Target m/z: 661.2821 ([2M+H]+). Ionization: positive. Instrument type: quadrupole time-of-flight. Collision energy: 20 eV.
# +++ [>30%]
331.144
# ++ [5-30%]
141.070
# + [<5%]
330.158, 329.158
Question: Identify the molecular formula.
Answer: C21H18N2O2
Question: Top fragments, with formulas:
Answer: 331.144 C21H19N2O2+; 141.070 C11H9+
Question: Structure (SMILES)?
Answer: O=C1CC(C(=O)NCc2ccc3ccccc3c2)c2ccccc2N1
